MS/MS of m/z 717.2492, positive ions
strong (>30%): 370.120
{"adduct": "[2M+Na]+", "formula": "C17H21N3O3S", "precursor_ion": "C34H42N6NaO6S2+", "rdbe": "9", "instrument": "Bruker timsTOF Pro 2", "collision_energy": "20 eV", "ccs": "253.0"}
